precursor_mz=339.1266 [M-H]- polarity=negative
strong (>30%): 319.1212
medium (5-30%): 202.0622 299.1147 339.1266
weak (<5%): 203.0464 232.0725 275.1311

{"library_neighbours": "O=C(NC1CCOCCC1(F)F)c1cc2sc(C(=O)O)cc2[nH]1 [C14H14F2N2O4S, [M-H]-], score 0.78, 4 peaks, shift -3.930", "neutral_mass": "340.1347", "candidate_formulas": "C19H21N2O2P (-0.6 ppm), C15H18F2N4O3 (-2.4 ppm), C7H20ClF3N8O2 (-3.3 ppm), C14H23ClF2N2O3 (-7.8 ppm); 59 CHNOPSFCl formulas within 10 ppm", "formula": "C15H18F2N4O3", "rdbe": "8", "smiles": "O=C(c1cc(=O)[nH]c(C2CC2)n1)N1CCCCNC(=O)C(F)(F)C1", "instrument": "Bruker timsTOF Pro 2", "collision_energy": "20 eV", "ccs": "173.8"}
